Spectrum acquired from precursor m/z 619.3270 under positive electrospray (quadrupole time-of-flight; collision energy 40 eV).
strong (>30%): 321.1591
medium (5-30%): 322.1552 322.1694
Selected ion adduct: [2M+Na]+
What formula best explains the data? C18H22N2O2
